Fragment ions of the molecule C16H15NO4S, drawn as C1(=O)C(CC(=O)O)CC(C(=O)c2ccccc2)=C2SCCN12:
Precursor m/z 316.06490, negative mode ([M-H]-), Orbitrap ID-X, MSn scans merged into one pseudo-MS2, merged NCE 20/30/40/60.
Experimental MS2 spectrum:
55.01867: 6.5 C3H3O-
65.99846: 49.9 C3NO-
99.00838: 19.2 C4H3O3-
102.03493: 19.1
111.00835: 4.5 C5H3O3-
144.04527: 100.0 C9H6NO-
212.07140: 12.3 C13H10NO2-
256.06055: 10.2 C14H10NO4-
